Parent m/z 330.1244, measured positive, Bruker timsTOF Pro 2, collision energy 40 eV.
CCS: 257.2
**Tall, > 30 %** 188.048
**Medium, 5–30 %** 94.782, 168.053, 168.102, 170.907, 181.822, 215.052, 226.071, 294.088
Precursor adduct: [M+H]+
Best-fit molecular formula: C17H16FN3O3
Fragment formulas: 294.088 C16H12N3O3+
Elucidated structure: NC(=O)c1ccc(C(=O)N2CCC(Oc3cccc(F)c3)C2)cn1
